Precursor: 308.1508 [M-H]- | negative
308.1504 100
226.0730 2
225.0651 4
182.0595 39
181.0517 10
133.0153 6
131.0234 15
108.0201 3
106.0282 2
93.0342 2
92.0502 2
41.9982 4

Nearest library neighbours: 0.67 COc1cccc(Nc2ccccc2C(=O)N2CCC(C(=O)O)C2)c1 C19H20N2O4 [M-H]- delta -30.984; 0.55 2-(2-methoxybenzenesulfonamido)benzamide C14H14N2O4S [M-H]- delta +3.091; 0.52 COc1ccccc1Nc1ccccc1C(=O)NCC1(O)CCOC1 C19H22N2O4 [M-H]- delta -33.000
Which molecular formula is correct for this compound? C17H19N5O
2D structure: N(c1nc(Oc2ccccc2)nc2nc[nH]c12)C1CCCCC1
Which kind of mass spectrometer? Orbitrap ID-X
Energy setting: merged NCE 20/45/60
